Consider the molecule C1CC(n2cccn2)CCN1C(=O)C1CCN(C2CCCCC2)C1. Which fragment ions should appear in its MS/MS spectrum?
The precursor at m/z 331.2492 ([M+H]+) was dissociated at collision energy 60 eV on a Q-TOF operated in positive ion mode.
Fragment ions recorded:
(84.0817, 100)[C5H10N+]  (98.0608, 85)[C5H8NO+]  (180.1389, 69)[C11H18NO+]  (70.0660, 61)[C4H8N+]  (110.0970, 33)[C7H12N+]  (96.0816, 33)[C6H10N+]  (220.1452, 32)[C12H18N3O+]  (121.0765, 23)[C7H9N2+]  (83.0862, 14)[C6H11+]  (68.0504, 11)[C4H6N+]  (69.0344, 10)[C4H5O+]  (135.0921, 10)[C8H11N2+]  (82.0662, 8)[C5H8N+]  (81.0707, 8)[C6H9+]  (96.0452, 8)[C5H6NO+]  (81.0452, 6)[C4H5N2+]  (79.0547, 5)[C6H7+]  (67.0558, 5)[C5H7+]  (110.0608, 5)[C6H8NO+]
CCS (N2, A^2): 186.2
